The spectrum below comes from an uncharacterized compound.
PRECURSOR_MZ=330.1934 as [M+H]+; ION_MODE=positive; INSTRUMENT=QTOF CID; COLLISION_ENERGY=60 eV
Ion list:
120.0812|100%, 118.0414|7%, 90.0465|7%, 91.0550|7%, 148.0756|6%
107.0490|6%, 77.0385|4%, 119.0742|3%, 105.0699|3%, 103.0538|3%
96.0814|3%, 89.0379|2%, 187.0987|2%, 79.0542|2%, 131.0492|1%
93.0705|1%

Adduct [M+H]+ -> M = 330.1934 - 1.0073 = 329.1861 Da
25 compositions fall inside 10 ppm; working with C17H23N5O2 (+2.9 ppm; RDBE 9).
Identify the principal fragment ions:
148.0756 C9H10NO+, loss of C8H14N4O
120.0812 C8H10N+, loss of C9H14N4O2
119.0742 C8H9N+, loss of C9H15N4O2
118.0414 C6H4N3+, loss of C11H20N2O2
107.0490 C7H7O+, loss of C10H17N5O
91.0550 C7H7+, loss of C10H17N5O2; benzyl/tropylium
90.0465 C7H6+, loss of C10H18N5O2
77.0385 C6H5+, loss of C11H19N5O2; phenyl
Here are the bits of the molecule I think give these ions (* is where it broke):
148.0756 *Cc1ccc(C(=O)NC)cc1
107.0490 *C(=O)c1ccc(*)cc1
91.0550 *Cc1ccc(*)cc1
90.0465 *Cc1ccc(*)cc1
ID: CNC(=O)c1ccc(CN2CCCC(O)(Cn3ccnn3)C2)cc1  FORMULA: C17H23N5O2
